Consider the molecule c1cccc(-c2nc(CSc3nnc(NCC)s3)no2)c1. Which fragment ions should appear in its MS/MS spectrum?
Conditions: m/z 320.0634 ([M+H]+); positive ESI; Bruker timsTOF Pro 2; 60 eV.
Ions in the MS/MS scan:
76.9522 27; 77.0401 999; 88.0226 146; 102.0130 46; 102.0259 34; 103.0332 29; 103.0427 51; 104.0507 625; 105.0355 722; 121.0113 26; 128.0505 40; 129.0579 78; 132.9775 39; 145.9849 46
CCS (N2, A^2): 171.9
